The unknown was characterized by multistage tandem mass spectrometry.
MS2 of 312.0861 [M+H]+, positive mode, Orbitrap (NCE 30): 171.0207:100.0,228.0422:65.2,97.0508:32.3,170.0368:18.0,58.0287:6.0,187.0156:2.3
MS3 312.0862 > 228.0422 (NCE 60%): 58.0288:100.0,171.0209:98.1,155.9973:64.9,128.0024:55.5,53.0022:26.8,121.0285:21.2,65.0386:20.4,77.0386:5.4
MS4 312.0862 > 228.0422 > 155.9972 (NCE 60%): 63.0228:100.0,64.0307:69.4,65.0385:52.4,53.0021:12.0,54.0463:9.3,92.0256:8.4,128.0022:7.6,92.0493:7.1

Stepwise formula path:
C12H15ClN5O3+ -(C2H4N4)-> C10H11ClNO3+ -(C3H6NO)-> C7H5ClO2+
FORMULA: C12H14ClN5O3
SMILES: C(Oc1c(Cl)cc(CNc2ncn[nH]2)cc1OC)C(N)=O
